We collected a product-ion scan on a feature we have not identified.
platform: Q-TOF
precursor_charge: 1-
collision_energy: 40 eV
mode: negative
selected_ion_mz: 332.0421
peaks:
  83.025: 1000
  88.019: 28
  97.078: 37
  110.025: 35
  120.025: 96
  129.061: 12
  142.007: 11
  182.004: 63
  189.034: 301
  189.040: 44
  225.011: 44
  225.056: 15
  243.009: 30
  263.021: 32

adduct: [M-H]-
formula: C13H11ClF3N3O2
smiles: Cc1nc(C(NC(=O)C(C)(F)F)c2ccc(Cl)c(F)c2)no1
